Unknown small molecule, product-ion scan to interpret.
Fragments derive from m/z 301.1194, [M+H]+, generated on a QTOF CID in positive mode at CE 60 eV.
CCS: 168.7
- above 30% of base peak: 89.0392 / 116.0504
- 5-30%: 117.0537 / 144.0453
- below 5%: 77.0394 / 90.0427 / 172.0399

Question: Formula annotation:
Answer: C16H16N2O4
Question: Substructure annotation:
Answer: carboxylic acid, amide, benzene ring, piperidine
Question: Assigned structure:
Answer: O=C(O)C1CCN(C(=O)c2coc(-c3ccccc3)n2)CC1
